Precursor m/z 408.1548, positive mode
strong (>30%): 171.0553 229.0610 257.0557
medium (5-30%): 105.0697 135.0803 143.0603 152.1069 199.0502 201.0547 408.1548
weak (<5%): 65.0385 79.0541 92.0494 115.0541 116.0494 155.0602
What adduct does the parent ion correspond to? [M+H]+
Candidate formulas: C22H21N3O5 (-1.5 ppm), C22H24ClF2NO2 (+2.9 ppm), C15H26N3O8P (+4.4 ppm), C11H24ClF2N7O5 (-5.0 ppm); 74 CHNOPSFCl formulas within 5 ppm
What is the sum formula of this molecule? C22H21N3O5
Formula, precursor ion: C22H22N3O5+
Functional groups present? amide; methoxy; benzene ring
Output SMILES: COc1ccccc1CCNC(=O)Cn1nc(-c2ccc3c(c2)OCO3)ccc1=O
MS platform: Orbitrap ID-X, MSn scans merged into one pseudo-MS2
CE: merged NCE 15/20/40/60
